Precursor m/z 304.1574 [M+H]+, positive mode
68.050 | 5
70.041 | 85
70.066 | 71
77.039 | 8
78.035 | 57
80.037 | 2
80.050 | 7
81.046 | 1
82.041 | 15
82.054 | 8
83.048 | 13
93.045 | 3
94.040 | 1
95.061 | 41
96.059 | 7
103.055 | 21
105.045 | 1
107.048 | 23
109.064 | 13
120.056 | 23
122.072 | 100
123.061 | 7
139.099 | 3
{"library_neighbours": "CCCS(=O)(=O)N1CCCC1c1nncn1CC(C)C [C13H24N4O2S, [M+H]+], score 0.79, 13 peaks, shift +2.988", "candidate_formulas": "C7H20ClF2N9 (+1.0 ppm), C15H18FN5O (+1.9 ppm), C12H24F3NO2S (+7.1 ppm); 22 CHNOPSFCl formulas within 10 ppm", "formula": "C15H18FN5O", "precursor_ion": "C15H19FN5O+", "fragments": "120.056 C6H6N3+; 103.055 C8H7+; 95.061 C5H7N2+; 70.066 C4H8N+; 70.041 C2H4N3+", "diagnostic_ions": "70.066 = pyrrolinium (proline/pyrrolidine immonium)", "groups": "urea, benzene ring, pyrrolidine, aryl fluoride", "smiles": "n1[nH]cnc1C1CCCN1C(=O)NCCc1ccc(F)cc1", "instrument": "Bruker timsTOF Pro 2", "collision_energy": "60 eV", "ccs": "164.8"}
